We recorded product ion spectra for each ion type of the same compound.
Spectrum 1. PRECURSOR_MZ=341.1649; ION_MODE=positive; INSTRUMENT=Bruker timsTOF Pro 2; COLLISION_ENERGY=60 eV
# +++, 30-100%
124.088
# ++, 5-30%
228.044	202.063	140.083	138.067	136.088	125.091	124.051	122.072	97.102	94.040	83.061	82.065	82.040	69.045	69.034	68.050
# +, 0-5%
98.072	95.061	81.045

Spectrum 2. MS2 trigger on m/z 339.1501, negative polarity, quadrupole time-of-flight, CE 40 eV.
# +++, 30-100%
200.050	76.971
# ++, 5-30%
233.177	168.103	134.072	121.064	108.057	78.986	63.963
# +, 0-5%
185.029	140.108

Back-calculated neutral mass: 340.1576 from 341.1649 as [M+H]+, 340.1574 from 339.1501 as [M-H]-.
What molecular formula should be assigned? C15H24N4O3S. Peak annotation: from the [M+H]+ precursor, 228.044 C8H10N3O3S+; 124.088 C6H10N3+; 82.065 C5H8N+; 69.034 C4H5O+; 68.050 C4H6N+. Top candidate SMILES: CC1CCCCC1NC(=O)CS(=O)(=O)c1nnc(C2CC2)n1C.
